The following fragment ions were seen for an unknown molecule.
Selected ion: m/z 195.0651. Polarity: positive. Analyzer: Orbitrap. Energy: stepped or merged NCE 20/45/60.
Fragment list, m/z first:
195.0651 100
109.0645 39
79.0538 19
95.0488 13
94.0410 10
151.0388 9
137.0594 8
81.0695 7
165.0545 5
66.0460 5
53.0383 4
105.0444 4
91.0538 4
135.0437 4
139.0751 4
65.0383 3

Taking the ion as [M+H]+, the neutral mass is 195.0651 - 1.0073 = 194.0578 Da.
3 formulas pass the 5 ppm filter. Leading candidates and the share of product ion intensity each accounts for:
C10H10O4 -0.4 ppm, 97%
C8H12F2OS +0.7 ppm, 83%
C5H11ClN4O2 +4.0 ppm, 7%
Since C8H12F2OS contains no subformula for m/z 137.0594, and C10H10O4 yields C8H9O2+, the latter is preferred.
Note: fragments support C10H10O4 best. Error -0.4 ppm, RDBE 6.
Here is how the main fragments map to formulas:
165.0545 C9H9O3+, loss of formaldehyde (CH2O)
151.0388 C8H7O3+, loss of C2H4O
137.0594 C8H9O2+, loss of C2H2O2
109.0645 C7H9O+, loss of C3H2O3
95.0488 C6H7O+, loss of C4H4O3
94.0410 C6H6O+, loss of C4H5O3
79.0538 C6H7+, loss of C4H4O4
Biosynthetic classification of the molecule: Polyketides; Cyclic polyketides
The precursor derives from 5,7-Dimethoxyphthalide (C10H10O4), SMILES COc1cc2c(c(OC)c1)C(=O)OC2.
